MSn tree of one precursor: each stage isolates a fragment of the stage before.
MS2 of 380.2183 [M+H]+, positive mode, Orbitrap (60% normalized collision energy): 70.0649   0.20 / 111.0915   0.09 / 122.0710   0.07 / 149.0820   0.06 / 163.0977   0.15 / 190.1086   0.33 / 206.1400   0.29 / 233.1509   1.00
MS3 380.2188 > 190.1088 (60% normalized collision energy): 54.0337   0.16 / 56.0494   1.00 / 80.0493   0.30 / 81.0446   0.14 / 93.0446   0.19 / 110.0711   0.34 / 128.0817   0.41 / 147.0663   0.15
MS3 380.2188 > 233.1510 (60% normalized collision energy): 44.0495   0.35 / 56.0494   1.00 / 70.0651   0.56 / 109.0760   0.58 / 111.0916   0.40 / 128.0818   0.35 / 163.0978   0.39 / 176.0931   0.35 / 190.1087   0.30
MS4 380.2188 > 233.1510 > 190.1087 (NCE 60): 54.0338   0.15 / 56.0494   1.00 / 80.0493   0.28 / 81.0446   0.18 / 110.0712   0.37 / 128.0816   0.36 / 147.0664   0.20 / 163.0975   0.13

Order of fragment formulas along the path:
C20H26N7O+ -(C11H14N2O)-> C9H12N5+
C20H26N7O+ -(C9H9NO)-> C11H17N6+ -(C2H5N)-> C9H12N5+
Formula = C20H25N7O
Smiles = CCc1ccc(NC(=O)N2CCN(c3cnn4c(CC)nnc4c3)CC2)cc1
Name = 4-{3-ETHYL-[1,2,4]TRIAZOLO[4,3-B]PYRIDAZIN-7-YL}-N-(4-ETHYLPHENYL)PIPERAZINE-1-CARBOXAMIDE
